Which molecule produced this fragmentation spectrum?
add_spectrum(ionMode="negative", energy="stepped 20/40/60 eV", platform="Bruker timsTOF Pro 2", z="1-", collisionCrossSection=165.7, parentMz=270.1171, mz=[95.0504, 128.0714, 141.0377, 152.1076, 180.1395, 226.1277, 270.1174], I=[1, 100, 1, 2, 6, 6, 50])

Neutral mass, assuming [M-H]-: 270.1171 + 1.0073 = 271.1244 Da.
A 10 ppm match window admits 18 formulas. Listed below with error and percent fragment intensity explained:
C13H21NO3S +0.6 ppm, 100%
C10H22FNO4S -3.6 ppm, 96%
C7H22N5O2PS +4.4 ppm, 100%
C9H20F2N3O2P -6.4 ppm, 99%
Fragment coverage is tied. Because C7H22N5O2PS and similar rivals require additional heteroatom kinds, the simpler C13H21NO3S is chosen (+0.6 ppm; RDBE 4).
Candidate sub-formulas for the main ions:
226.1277 C12H20NOS-, loss of carbon dioxide (CO2)
180.1395 C11H18NO-, loss of C2H2O2S
128.0714 C6H10NO2-, loss of C7H10OS
Substructures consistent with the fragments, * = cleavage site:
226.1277 *C1CCCCN1C(=O)CC1CCSCC1
128.0714 *N1CCCCC1C(=O)O
Formula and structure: C13H21NO3S; O=C(O)C1CCCCN1C(=O)CC1CCSCC1
